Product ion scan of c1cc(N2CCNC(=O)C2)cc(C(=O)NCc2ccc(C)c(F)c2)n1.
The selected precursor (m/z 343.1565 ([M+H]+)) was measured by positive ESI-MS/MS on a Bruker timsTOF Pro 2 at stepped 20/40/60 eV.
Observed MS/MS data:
77.040   70, 97.046   21, 103.055   117, 123.061   1000, 176.083   64, 221.104   56, 343.157   748
